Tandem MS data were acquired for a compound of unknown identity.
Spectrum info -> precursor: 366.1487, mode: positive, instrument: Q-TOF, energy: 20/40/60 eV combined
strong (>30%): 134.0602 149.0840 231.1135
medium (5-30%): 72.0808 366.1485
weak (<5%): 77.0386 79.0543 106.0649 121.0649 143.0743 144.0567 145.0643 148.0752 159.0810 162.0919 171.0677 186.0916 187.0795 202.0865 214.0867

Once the [M+H]+ adduct is accounted for, M = 366.1487 - 1.0073 = 365.1414 Da.
10 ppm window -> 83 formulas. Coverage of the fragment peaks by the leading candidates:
C15H17F2N7O2 +0.7 ppm, 100%
C16H21FN5O2P -0.7 ppm, 100%
C17H21ClFN5O -1.2 ppm, 100%
C17H23N3O4S +1.4 ppm, 100%
C18H16FN7O +3.8 ppm, 100%
In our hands C17H23N3O4S and C15H17F2N7O2 covered the product ions equally; we went with C17H23N3O4S (+1.4 ppm, RDBE 8).
The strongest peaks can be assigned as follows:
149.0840 C9H11NO+, loss of C8H13N2O3S
134.0602 C8H8NO+, loss of C9H16N2O3S
121.0649 C8H9O+, loss of C9H15N3O3S
106.0649 C7H8N+, loss of C10H16N2O4S
72.0808 C4H10N+, loss of C13H14N2O4S
The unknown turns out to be N-[2-(4-methoxyphenyl)-2-(pyrrolidin-1-yl)ethyl]-1-(1,2-oxazol-3-yl)methanesulfonamide; its formula is C17H23N3O4S and its SMILES is COc1ccc(C(CNS(=O)(=O)Cc2ccon2)N2CCCC2)cc1.
